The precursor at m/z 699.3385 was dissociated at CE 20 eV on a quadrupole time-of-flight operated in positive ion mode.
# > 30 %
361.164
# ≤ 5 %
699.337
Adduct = [2M+Na]+
Formula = C19H22N4O2
Fragments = 361.164 C19H22N4NaO2+
Rdbe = 11
